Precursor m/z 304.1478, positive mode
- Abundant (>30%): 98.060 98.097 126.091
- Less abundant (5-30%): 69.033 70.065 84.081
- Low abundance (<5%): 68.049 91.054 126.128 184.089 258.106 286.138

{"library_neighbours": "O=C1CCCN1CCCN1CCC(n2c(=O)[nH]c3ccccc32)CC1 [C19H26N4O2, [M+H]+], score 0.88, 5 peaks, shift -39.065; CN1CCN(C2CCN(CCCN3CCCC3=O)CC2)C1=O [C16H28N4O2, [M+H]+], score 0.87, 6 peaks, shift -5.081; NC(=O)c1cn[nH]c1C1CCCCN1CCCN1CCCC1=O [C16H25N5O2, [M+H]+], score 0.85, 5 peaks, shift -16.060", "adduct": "[M+H]+", "candidate_formulas": "C16H21N3OS (0.0 ppm), C10H20F3N3O4 (-0.2 ppm), C8H23ClFN7S (-1.0 ppm), C15H23ClFNO2 (+1.3 ppm), C13H19F2N3O3 (+3.5 ppm); 12 CHNOPSFCl formulas within 5 ppm", "formula": "C16H21N3OS", "diagnostic_ions": "70.065 = pyrrolinium (proline/pyrrolidine immonium)", "smiles": "CCc1cccc2sc(NCCCN3CCCC3=O)nc12", "instrument": "Orbitrap ID-X", "collision_energy": "NCE 60%"}
